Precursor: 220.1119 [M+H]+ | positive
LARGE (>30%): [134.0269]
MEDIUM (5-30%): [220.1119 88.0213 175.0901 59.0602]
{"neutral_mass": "219.1041", "formula": "C8H17N3O2S", "fragments": "175.0901 C7H15N2OS+, 134.0269 C4H8NO2S+, 88.0213 C3H6NS+", "smiles": "S(CCN=C(C)N)CCC(N)C(=O)O", "instrument": "Orbitrap ID-X", "collision_energy": "NCE 20"}
